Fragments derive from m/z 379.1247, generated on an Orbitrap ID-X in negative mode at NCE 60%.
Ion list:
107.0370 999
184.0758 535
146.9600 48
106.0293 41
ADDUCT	[M+Cl]-
FORMULA	C19H24N2O2S
SMILES	CC(C)OCCCNC(=S)Nc1ccc(Oc2ccccc2)cc1
NAME	1-(4-phenoxyphenyl)-3-[3-(propan-2-yloxy)propyl]thiourea
